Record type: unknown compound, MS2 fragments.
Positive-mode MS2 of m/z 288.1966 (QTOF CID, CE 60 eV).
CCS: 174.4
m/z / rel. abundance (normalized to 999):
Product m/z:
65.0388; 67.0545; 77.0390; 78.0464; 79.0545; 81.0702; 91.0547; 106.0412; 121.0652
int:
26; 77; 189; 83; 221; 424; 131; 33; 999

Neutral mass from [M+H]+: 288.1966 - 1.0073 = 287.1893 Da.
Note: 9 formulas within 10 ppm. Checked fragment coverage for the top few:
C11H25N7S +0.4 ppm, 98%
C18H25NO2 +2.8 ppm, 100%
C11H22FN7O +8.1 ppm, 100%
C13H23F2N5 -9.8 ppm, 98%
Result: C18H25NO2 (+2.8 ppm, RDBE 7). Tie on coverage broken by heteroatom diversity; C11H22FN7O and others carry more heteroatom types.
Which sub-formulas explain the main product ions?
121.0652 C8H9O+, loss of C10H17NO; methoxybenzyl
91.0547 C7H7+, loss of C11H19NO2; benzyl/tropylium
81.0702 C6H9+, loss of C12H17NO2
79.0545 C6H7+, loss of C12H19NO2
78.0464 C6H6+, loss of C12H20NO2
77.0390 C6H5+, loss of C12H21NO2; phenyl
67.0545 C5H7+, loss of C13H19NO2
Rough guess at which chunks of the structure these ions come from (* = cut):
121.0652 *Cc1ccc(OC)cc1
91.0547 *Cc1ccc(*)cc1
81.0702 *CC1CCC(*)C1
78.0464 *c1ccc(*)cc1
Correct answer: COc1ccc(CC(=O)NC(C)C2CC3CCC2C3)cc1 with formula C18H25NO2
